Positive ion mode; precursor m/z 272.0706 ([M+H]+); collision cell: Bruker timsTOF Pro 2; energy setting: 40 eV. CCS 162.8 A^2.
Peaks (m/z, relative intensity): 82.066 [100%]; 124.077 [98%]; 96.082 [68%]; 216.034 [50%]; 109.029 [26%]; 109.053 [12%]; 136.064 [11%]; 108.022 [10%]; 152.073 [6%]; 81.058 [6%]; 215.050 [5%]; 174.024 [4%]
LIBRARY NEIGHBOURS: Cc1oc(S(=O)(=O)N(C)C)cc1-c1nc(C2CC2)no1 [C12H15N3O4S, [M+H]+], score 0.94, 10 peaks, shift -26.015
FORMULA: C10H13N3O4S
NAME: N,N,5-trimethyl-4-(3-methyl-1,2,4-oxadiazol-5-yl)furan-2-sulfonamide
SMILES: Cc1noc(-c2cc(S(=O)(=O)N(C)C)oc2C)n1
